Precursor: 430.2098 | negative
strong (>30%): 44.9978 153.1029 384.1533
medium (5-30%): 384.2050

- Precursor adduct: [M+HCOO]-
- Formulas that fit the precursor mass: C20H27N5O3 (+0.5 ppm), C16H32FNO8 (+1.0 ppm), C18H29F2N5S (+1.1 ppm), C15H27F4N5O2 (+3.9 ppm), C17H33F2NO4S (+4.6 ppm); 25 CHNOPSFCl formulas within 5 ppm
- What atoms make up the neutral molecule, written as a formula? C20H27N5O3
- Enter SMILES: CCOc1ccccc1C(=O)NCC(=O)N1CCC(c2nncn2CC)CC1
- Instrument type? Orbitrap ID-X
- CE: merged NCE 15/20/60
